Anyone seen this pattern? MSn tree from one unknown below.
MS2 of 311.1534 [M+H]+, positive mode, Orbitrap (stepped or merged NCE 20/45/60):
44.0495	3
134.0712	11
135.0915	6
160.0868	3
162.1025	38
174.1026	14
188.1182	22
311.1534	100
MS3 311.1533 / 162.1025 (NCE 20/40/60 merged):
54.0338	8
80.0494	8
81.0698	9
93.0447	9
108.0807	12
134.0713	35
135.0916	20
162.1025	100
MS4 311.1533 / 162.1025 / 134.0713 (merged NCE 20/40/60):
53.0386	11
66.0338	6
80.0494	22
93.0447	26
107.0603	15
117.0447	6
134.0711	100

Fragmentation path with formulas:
C14H23N4O2S+, minus C5H11NO2S gives C9H12N3+, minus C2H4 gives C7H8N3+
Determine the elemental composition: C14H22N4O2S
Elucidated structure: CN(CC1CN(c2ncnc3c2CCCC3)C1)S(C)(=O)=O
